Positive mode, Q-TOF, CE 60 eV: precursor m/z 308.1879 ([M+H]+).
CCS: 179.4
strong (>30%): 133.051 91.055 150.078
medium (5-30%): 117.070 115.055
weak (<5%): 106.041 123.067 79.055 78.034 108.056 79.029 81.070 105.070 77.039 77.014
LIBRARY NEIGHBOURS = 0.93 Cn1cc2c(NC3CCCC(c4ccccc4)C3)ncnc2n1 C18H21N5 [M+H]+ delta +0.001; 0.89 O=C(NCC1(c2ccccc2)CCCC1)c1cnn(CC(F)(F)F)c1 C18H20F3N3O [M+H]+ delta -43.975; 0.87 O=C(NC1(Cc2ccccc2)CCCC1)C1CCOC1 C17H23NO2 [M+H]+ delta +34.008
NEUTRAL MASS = 307.1797
FORMULA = C18H21N5
FRAGMENTS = 150.078 C6H8N5+, 133.051 C6H5N4+, 117.070 C9H9+, 115.055 C9H7+, 91.055 C7H7+
DIAGNOSTIC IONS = 91.055 = benzyl/tropylium
GROUPS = benzene ring, pyrazole, pyrimidine
SMILES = Cn1ncc2c(NC3CCC(c4ccccc4)CC3)ncnc21
NAME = 1-methyl-N-(4-phenylcyclohexyl)-1H-pyrazolo[3,4-d]pyrimidin-4-amine
